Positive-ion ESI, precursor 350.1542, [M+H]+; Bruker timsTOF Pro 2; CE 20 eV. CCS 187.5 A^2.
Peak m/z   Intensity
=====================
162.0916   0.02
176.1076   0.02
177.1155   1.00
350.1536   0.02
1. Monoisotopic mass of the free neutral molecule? 349.1460
2. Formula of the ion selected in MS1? C17H24N3O3S+
3. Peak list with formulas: 177.1155 C11H15NO+
4. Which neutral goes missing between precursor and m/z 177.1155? C6H9N2O2S
5. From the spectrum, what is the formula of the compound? C17H23N3O3S
6. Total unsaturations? 8
7. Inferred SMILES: COc1ccc(C)c2c1N(S(=O)(=O)c1cn(C(C)C)cn1)CCC2
